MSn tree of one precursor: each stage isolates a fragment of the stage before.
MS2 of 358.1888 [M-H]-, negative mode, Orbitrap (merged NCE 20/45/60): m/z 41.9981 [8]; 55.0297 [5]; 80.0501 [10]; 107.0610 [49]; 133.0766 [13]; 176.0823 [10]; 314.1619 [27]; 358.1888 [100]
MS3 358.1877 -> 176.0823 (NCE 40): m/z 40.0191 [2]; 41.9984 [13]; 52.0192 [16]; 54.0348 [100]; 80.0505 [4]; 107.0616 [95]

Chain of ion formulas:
C18H24N5O3- -(C9H14N2O2)-> C9H10N3O-
FORMULA: C18H25N5O3
SMILES: Cc1noc(C2(C)CCN(C(=O)c3n[nH]c4c3CC(C)OC4C)CC2)n1
